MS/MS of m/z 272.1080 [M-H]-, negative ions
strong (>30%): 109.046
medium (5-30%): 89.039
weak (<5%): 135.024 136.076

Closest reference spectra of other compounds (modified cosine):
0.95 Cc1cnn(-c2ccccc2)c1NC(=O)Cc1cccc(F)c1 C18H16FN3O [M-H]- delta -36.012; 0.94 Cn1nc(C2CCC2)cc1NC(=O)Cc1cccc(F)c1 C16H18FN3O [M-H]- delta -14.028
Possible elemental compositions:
C11H16F5NO (+0.3 ppm), C11H19N3O3S (+2.1 ppm), C9H21F2N3S2 (+2.9 ppm), C16H16FNO2 (-4.5 ppm), C13H17F2NO3 (-8.7 ppm); 24 CHNOPSFCl formulas within 10 ppm
What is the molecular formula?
C16H16FNO2
Detected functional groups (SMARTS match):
amide; methoxy; benzene ring; aryl fluoride
Annotation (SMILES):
COCc1cccc(NC(=O)Cc2cccc(F)c2)c1
Identity:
2-(3-fluorophenyl)-N-[3-(methoxymethyl)phenyl]acetamide
Which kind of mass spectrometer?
Bruker timsTOF Pro 2
Collision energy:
40 eV
